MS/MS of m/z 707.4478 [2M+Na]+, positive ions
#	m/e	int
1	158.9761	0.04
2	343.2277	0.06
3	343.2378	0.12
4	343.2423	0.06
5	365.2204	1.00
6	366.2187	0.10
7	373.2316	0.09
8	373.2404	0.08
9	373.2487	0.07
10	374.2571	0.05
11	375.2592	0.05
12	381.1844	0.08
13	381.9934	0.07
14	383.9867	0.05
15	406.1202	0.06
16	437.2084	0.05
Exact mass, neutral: 342.2307. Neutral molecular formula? C21H30N2O2. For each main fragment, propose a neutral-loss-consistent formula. 365.2204 C21H30N2NaO2+. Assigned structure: Cc1noc(C)c1C(C)CC(=O)NCc1c(C)c(C)c(C)c(C)c1C. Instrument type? Bruker timsTOF Pro 2. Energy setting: 20/40/60 eV combined. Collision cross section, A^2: 265.3.
